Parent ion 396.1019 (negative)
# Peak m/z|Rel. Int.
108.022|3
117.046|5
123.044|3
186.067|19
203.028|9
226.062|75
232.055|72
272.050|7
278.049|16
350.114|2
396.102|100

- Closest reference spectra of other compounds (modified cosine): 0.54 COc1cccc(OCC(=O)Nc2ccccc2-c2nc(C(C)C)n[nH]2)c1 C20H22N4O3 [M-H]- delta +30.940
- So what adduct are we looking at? [M-H]-
- Which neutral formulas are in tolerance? C20H19N3O4S (-1.1 ppm), C18H18F3N3O2S (+5.0 ppm), C19H24ClNO4S (-5.7 ppm); 165 CHNOPSFCl formulas within 10 ppm
- Neutral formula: C20H19N3O4S
- What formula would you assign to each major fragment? 232.055 C11H10N3OS-, 226.062 C12H8N3O2-, 186.067 C10H8N3O-
- Structure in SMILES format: COc1ccc(OCC(=O)N2CSCC2C(=O)Nc2ccc(C#N)cc2)cc1
- Instrument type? Bruker timsTOF Pro 2
- CE: 20 eV
- Collision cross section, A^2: 194.4
